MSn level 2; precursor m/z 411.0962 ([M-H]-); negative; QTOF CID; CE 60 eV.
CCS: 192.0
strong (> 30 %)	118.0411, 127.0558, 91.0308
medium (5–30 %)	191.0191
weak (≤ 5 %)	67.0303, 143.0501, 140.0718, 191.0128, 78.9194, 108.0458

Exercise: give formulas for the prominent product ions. 127.0558 C10H7-; 118.0411 C6H4N3-
Peak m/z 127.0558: C10H7-
Q: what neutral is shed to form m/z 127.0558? C10H12N4O2S2
Chemical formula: C20H20N4O2S2
Unsaturation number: 13
Please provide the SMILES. CSCCC(NS(=O)(=O)c1cccc2ccccc12)c1nnc2ccccn12
Chemical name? N-[3-(methylsulfanyl)-1-{[1,2,4]triazolo[4,3-a]pyridin-3-yl}propyl]naphthalene-1-sulfonamide
